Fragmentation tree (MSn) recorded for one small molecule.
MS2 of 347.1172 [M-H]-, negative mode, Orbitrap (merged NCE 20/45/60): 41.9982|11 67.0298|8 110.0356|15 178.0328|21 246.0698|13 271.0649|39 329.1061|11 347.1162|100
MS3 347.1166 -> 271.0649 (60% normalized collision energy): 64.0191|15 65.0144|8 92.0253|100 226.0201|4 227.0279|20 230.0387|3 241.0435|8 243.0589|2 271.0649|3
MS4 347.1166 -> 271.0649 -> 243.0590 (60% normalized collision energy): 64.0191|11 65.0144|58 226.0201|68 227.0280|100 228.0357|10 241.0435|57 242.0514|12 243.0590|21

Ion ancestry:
C16H19N4O3S- -(C3H8O2)-> C13H11N4OS- -(N2)-> C13H11N2OS-
Formula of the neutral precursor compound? C16H20N4O3S. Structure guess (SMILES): CC1(C)Cc2c(sc(NC(=O)c3ccn[nH]3)c2C(N)=O)C(C)(C)O1.
